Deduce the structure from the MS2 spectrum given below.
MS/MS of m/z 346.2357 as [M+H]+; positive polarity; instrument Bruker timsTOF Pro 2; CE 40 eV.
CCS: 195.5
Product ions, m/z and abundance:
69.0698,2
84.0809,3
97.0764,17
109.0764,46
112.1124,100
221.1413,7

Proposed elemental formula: C17H27N7O. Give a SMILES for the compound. n1cc(CNC(=O)Nc2cnn(CCN3CCCCC3)c2)c(C)n1C.
